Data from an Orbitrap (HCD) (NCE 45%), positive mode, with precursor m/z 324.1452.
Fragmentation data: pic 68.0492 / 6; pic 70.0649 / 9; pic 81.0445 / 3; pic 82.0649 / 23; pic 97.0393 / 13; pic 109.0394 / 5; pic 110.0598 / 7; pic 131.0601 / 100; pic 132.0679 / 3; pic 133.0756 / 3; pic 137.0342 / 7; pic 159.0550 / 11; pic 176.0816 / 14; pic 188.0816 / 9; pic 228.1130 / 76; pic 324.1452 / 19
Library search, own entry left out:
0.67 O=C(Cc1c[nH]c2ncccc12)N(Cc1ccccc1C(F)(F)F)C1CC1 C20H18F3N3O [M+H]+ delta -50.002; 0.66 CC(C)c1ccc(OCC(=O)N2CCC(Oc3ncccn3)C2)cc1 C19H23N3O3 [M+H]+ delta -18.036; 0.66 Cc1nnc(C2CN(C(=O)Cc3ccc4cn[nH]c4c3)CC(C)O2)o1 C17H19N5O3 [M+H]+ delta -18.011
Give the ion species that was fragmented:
[M+H]+
Candidate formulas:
C17H25NOS2 (+0.5 ppm), C17H17N5O2 (-0.9 ppm), C16H21NO6 (+3.2 ppm); 17 CHNOPSFCl formulas within 5 ppm
Which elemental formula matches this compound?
C17H17N5O2
What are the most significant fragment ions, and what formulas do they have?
228.1130 C13H14N3O+; 176.0816 C9H10N3O+; 131.0601 C8H7N2+; 97.0393 C4H5N2O+; 82.0649 C5H8N+
2D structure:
O=C(Cn1cnc2ccccc21)N1CCC(Oc2cnccn2)C1
